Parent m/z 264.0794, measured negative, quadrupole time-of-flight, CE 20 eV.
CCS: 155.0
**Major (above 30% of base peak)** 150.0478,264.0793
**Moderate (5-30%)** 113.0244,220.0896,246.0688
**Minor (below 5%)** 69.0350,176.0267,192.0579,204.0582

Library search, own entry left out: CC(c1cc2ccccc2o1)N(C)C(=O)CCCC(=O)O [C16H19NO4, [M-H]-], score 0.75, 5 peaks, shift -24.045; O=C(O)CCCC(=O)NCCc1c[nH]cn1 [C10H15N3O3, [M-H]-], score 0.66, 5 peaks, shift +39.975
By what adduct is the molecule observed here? [M-H]-
What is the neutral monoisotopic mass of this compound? 265.0863
Candidate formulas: C14H16ClNO2 (-1.1 ppm), C12H12FN3O3 (+1.5 ppm), C10H9F2N7 (-7.8 ppm), C10H12ClN7 (+9.1 ppm); 24 CHNOPSFCl formulas within 10 ppm
Top-ranked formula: C12H12FN3O3
Major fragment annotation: 246.0688 C12H9FN3O2-, 220.0896 C11H11FN3O-, 176.0267 C8H3FN3O-, 150.0478 C7H5FN3-, 113.0244 C5H5O3-
What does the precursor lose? H2O (water) to 246.0688, CO2 (carbon dioxide) to 220.0896
What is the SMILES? O=C(O)CCCC(=O)Nc1n[nH]c2cc(F)ccc12
